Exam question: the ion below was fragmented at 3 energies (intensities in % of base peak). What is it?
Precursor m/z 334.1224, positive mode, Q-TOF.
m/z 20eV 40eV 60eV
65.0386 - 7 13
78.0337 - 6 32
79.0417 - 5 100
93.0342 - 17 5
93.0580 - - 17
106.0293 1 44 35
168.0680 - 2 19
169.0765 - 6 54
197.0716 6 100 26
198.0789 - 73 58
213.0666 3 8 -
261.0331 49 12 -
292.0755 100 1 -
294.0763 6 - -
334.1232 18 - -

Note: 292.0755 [C13H14N3O3S+] is the top peak at low CE, replaced by 79.0417 [C5H5N+] once the energy is high.
{"adduct": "[M+H]+", "fragments": "292.0755 C13H14N3O3S+; 261.0331 C12H9N2O3S+; 198.0789 C12H10N2O+; 197.0716 C12H9N2O+; 169.0765 C11H9N2+; 106.0293 C6H4NO+; 93.0580 C6H7N+; 79.0417 C5H5N+", "formula": "C16H19N3O3S", "smiles": "O=C(Nc1ccc(S(=O)(=O)N(C)C(C)C)cc1)c1ccncc1", "name": "N-{4-[methyl(propan-2-yl)sulfamoyl]phenyl}pyridine-4-carboxamide"}
